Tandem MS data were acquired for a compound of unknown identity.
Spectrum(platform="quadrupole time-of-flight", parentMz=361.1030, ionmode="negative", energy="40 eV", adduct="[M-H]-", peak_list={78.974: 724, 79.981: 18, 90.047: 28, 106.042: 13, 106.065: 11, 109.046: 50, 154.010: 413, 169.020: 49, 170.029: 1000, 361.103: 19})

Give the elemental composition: C18H19FN2O3S. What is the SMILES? c1cc2c(cc1F)C(NC(=O)Cc1ccc(S(N)(=O)=O)cc1)CCC2.
